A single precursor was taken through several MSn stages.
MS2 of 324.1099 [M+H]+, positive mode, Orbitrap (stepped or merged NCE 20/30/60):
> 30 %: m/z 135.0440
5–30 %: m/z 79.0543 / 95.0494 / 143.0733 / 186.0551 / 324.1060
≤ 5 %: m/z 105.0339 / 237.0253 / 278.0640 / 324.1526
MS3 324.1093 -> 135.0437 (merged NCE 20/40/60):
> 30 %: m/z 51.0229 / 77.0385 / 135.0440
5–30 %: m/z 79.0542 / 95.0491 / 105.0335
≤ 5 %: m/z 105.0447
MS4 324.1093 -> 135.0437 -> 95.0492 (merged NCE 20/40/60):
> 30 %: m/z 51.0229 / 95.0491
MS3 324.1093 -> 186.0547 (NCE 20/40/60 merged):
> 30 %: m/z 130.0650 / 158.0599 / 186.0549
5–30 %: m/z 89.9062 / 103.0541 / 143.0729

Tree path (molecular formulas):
C16H14N5O3+ -(C8H7N5O)-> C8H7O2+ -(C2O)-> C6H7O+
formula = C16H13N5O3
smiles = O=C(NCc1ccc2c(c1)OCO2)c1ccc(-n2cccn2)nn1
